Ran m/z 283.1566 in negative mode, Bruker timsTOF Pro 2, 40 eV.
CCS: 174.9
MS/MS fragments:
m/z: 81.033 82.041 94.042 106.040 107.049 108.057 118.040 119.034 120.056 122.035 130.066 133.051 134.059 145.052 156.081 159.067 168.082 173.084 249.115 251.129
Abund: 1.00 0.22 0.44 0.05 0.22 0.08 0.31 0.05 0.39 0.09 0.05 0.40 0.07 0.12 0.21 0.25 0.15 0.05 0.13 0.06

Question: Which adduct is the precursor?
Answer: [M-H]-
Question: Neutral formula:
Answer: C16H20N4O
Question: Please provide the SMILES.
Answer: COC1CC(c2ncn[nH]2)N(CC=Cc2ccccc2)C1
